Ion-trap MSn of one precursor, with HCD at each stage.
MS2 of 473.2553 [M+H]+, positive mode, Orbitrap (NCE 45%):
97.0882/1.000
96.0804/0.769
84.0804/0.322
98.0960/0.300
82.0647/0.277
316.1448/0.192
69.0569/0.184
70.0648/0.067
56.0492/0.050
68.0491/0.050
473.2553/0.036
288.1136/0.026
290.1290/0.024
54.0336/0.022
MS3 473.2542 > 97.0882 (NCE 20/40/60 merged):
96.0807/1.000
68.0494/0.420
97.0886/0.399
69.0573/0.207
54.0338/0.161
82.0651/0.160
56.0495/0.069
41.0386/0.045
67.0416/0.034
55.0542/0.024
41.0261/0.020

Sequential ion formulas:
C28H33N4O3+ -(C22H22N3O3)-> C6H11N+
Question: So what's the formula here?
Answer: C28H32N4O3
Question: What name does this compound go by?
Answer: Pacritinib
Question: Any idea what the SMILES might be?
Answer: c1cnc2nc1-c1cccc(c1)COCC=CCOCc1cc(ccc1OCCN1CCCC1)N2
